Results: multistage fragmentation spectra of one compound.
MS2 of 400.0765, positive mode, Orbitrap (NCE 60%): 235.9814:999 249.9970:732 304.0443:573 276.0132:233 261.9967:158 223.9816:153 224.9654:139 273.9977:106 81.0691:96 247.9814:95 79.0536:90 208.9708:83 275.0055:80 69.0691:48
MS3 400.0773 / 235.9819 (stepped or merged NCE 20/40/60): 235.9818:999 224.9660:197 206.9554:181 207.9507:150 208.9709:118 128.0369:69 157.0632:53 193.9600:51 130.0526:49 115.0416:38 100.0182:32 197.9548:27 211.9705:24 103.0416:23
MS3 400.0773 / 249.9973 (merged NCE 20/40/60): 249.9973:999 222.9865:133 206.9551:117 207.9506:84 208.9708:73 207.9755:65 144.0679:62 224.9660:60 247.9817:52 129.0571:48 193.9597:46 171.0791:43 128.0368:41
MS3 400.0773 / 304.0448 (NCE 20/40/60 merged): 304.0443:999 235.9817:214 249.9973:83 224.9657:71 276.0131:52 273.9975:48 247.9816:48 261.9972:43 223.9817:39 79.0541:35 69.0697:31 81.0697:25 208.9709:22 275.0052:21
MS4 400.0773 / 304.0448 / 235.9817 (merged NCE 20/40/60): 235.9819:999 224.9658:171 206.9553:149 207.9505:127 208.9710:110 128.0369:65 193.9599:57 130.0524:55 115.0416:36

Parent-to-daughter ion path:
C18H19BrN5O+, minus C9H12N2O gives C9H7BrN3+
C18H19BrN5O+, minus C8H10N2O gives C10H9BrN3+
C18H19BrN5O+, minus C4H4N2O gives C14H15BrN3+, minus C5H8 gives C9H7BrN3+
Which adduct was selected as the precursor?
[M+H]+
Neutral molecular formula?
C18H18BrN5O
Which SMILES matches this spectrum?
Brc1ccc2nc(N3CCC(COc4cnccn4)CC3)ncc2c1
